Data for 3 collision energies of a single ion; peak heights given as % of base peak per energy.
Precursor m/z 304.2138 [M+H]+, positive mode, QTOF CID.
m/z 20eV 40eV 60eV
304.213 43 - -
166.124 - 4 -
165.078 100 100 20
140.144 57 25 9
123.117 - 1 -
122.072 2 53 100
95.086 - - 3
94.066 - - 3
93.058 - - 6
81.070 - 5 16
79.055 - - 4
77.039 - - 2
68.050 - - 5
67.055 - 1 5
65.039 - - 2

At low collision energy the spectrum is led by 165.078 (C7H9N4O+); at high energy, 122.072 (C6H8N3+) takes over.
Anyone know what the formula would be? C16H25N5O. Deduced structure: O=C(NCc1nnc2n1CCC2)N1CCC2CCCCC2C1. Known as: N-({5H,6H,7H-pyrrolo[2,1-c][1,2,4]triazol-3-yl}methyl)-decahydroisoquinoline-2-carboxamide.
